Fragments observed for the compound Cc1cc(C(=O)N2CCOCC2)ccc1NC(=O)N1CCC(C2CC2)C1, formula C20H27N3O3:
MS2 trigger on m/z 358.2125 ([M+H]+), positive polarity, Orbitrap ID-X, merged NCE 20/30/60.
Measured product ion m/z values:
high [above 30% of base peak]: m/z 160.039, 247.107, 358.212
mid [5-30%]: m/z 67.054, 70.029, 95.085, 104.049, 112.112, 271.144
low [below 5%]: m/z 114.055, 165.070
